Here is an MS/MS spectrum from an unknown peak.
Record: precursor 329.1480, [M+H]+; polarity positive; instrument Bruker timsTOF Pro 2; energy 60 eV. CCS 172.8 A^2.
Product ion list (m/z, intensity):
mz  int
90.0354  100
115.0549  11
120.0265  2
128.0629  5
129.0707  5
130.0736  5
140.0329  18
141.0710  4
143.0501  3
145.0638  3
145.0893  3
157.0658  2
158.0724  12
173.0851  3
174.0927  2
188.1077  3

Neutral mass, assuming [M+H]+: 329.1480 - 1.0073 = 328.1407 Da.
Of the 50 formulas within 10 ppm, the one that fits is C16H19F3N2O2 (+2.6 ppm, RDBE 7).
Explained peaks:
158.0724 C11H10O+, loss of C5H10F3N2O
145.0638 C10H9O+, loss of C6H11F3N2O
140.0329 C4H5F3NO+, loss of C12H15NO
Substructures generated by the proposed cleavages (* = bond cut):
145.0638 *c1ccc(OC)cc1C1(*)CC1
140.0329 *C(=O)N(C)CC(F)(F)F
Our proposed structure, C(F)(F)(F)CN(C)C(=O)N1Cc2ccc(OC)cc2C2(CC2)C1, matches the formula C16H19F3N2O2.
